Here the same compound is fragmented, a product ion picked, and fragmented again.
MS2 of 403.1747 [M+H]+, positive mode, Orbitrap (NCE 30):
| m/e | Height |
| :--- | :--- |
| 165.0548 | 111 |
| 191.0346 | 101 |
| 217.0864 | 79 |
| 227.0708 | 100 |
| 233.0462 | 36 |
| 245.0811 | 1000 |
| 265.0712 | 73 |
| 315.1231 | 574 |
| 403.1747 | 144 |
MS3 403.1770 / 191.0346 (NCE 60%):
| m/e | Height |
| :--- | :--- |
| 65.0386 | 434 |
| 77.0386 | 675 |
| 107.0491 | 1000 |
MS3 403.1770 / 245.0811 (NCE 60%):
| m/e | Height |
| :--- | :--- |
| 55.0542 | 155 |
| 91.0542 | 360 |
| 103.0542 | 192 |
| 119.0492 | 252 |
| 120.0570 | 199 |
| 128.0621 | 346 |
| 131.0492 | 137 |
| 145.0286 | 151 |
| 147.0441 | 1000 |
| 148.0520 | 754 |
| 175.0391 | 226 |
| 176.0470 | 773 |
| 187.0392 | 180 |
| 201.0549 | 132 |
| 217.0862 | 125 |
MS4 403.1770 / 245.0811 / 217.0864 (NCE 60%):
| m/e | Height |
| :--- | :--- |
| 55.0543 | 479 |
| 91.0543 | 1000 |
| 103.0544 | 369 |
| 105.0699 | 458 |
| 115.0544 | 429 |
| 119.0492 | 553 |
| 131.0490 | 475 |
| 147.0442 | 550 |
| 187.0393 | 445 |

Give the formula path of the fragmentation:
C22H27O7+, minus C12H20O3 gives C10H7O4+
C22H27O7+, minus C8H14O3 gives C14H13O4+, minus CO gives C13H13O3+
Question: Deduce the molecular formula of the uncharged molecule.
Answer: C22H26O7
Question: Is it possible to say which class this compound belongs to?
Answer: Phenylpropanoids and polyketides > Coumarins and derivatives > Furanocoumarins
Question: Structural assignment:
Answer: CC(C)C(=O)OC1c2cc3ccc(=O)oc3cc2OC1C(C)(C)OC(=O)C(C)C
